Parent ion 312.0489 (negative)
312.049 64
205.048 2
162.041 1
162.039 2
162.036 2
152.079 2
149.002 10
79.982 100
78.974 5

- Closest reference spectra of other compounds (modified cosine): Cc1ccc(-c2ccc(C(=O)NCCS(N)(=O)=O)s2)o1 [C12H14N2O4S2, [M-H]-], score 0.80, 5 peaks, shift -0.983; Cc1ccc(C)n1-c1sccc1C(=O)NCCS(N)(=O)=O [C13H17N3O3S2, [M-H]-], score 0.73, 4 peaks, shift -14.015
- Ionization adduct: [M-H]-
- Based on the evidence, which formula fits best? C12H15N3O3S2
- Determine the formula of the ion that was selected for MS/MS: C12H14N3O3S2-
- What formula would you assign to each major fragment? 149.002 C3H5N2O3S-; 79.982 H2NO2S-; 78.974 HNO2S-
- Loss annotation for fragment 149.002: C9H9NS
- Functional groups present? amide, sulfonamide, thiophene
- Proposed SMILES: Cc1cc(C(=O)NCCS(N)(=O)=O)c(-n2cccc2)s1
- Instrument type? Bruker timsTOF Pro 2
- Collision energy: stepped 20/40/60 eV
- Collision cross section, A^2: 173.9
